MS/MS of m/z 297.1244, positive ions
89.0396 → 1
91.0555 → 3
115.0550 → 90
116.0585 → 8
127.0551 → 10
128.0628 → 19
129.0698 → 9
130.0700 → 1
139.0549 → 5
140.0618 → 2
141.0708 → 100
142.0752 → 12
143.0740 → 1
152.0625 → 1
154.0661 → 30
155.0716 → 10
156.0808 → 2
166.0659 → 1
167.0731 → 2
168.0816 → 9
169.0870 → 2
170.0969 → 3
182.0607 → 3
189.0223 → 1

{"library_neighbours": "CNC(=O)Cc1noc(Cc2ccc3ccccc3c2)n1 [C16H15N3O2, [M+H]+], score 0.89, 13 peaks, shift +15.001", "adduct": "[M+H]+", "neutral_mass": "296.1161", "formula": "C17H16N2O3", "fragments": "154.0661 C11H8N+, 141.0708 C11H9+, 128.0628 C10H8+", "smiles": "Cc1cc(OCC(=O)N(C)c2cccc3ccccc23)no1", "instrument": "Bruker timsTOF Pro 2", "collision_energy": "60 eV", "ccs": "167.1"}
